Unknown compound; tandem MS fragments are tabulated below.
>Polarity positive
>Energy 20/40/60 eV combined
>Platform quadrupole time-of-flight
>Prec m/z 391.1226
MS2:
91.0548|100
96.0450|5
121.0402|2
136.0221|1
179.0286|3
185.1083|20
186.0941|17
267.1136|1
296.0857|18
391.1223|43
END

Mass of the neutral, [M+H]+ basis: 391.1226 - 1.0073 = 390.1153 Da
Formula: C21H18N4O2S, +0.7 ppm, RDBE 15 (one of 157 candidates at 10 ppm).
Annotated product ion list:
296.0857 C16H14N3OS+, loss of C5H5NO
185.1083 C12H13N2+, loss of C9H6N2O2S
91.0548 C7H7+, loss of C14H12N4O2S; benzyl/tropylium
Substructures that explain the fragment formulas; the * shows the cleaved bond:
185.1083 *N(Cc1ccccc1)c1ccncc1
91.0548 *Cc1ccccc1
Taken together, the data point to O=C(CCc1nc(-c2ccsc2)no1)N(Cc1ccccc1)c1ccncc1 (C21H18N4O2S).
